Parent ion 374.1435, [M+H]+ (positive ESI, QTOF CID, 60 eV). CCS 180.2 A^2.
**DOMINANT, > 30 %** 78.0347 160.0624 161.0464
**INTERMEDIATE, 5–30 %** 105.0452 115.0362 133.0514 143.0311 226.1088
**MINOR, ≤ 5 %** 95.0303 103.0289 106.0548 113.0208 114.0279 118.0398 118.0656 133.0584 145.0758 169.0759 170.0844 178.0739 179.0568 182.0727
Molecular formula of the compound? C18H17F2N5O2. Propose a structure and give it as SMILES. Cn1nnc2c(C(=O)NC3CCCC3Oc3cc(F)cc(F)c3)ccnc21. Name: N-[(1S,2R)-2-(3,5-difluorophenoxy)cyclopentyl]-3-methyl-3H-[1,2,3]triazolo[4,5-b]pyridine-7-carboxamide.
